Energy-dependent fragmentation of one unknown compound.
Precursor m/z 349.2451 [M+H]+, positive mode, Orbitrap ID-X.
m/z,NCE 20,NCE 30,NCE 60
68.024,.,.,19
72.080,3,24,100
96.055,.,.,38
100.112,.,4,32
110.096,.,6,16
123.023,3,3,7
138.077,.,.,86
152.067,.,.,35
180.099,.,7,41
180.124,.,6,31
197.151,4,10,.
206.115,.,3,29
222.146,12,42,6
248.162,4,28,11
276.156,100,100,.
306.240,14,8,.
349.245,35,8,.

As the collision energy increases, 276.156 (C12H18N7O+) gives way to 72.080 (C4H10N+) as the dominant ion.
- Main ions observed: 306.240 C15H28N7+, 276.156 C12H18N7O+, 248.162 C11H18N7+, 222.146 C9H16N7+, 206.115 C8H12N7+, 197.151 C8H17N6+, 180.124 C8H14N5+, 180.099 C6H10N7+
- Which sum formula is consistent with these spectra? C16H28N8O
- Compound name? 2-{cyano[4-(ethylamino)-6-(isopropylamino)-1,3,5-triazin-2-yl]amino}-N,N-diethylpropanamide
- Propose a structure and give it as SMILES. CCNc1nc(NC(C)C)nc(N(C#N)C(C)C(=O)N(CC)CC)n1
